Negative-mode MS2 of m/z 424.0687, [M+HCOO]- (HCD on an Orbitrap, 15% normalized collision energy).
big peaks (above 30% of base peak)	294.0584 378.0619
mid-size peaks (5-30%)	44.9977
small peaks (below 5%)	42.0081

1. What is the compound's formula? C21H17NO2S2
2. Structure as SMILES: O=C(NCC(O)(c1ccsc1)c1cccs1)c1cccc2ccccc12
